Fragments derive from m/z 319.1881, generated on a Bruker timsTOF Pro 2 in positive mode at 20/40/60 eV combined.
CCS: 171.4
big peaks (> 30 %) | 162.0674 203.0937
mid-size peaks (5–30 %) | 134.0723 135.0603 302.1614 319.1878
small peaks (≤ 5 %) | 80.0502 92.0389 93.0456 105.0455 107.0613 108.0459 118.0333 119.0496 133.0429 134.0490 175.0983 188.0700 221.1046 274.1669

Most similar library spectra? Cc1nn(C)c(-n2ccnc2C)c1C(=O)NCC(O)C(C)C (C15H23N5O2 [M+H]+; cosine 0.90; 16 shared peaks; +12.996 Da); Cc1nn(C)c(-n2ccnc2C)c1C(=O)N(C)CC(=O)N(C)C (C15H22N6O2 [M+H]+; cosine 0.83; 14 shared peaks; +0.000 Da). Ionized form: [M+H]+. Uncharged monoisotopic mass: 318.1804. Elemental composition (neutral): C15H22N6O2. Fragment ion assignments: 302.1614 C15H20N5O2+, 221.1046 C10H13N4O2+, 203.0937 C10H11N4O+, 175.0983 C9H11N4+, 93.0456 C5H5N2+. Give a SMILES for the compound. Cc1nn(C)c(-n2ccnc2C)c1C(=O)N(CC(N)=O)C(C)C. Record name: 2-{1-[1,3-dimethyl-5-(2-methyl-1H-imidazol-1-yl)-1H-pyrazol-4-yl]-N-(propan-2-yl)formamido}acetamide.
